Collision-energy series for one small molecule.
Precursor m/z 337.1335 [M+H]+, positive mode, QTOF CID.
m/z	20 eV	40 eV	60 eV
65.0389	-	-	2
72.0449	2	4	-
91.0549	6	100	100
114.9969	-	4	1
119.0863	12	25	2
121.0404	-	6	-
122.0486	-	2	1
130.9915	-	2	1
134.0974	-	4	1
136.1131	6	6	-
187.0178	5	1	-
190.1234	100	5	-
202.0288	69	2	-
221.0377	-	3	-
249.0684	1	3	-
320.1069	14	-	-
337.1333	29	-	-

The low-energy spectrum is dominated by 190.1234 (C12H16NO+), the high-energy spectrum by 91.0549 (C7H7+).
Fragment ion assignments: 320.1069 C15H18N3O3S+, 190.1234 C12H16NO+, 119.0863 C9H11+, 91.0549 C7H7+. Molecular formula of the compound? C15H20N4O3S. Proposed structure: CC(CNC(=O)CCn1cc(S(N)(=O)=O)cn1)c1ccccc1.
